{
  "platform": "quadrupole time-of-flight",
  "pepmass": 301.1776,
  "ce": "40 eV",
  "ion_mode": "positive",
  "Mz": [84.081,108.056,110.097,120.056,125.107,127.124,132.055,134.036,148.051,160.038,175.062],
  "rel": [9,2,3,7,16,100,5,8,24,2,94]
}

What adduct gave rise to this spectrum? [M+H]+. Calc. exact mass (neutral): 300.1699. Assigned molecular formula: C15H20N6O. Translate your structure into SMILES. Cn1cc(-c2n[nH]cc2C(=O)N2CCN3CCCC3C2)cn1.
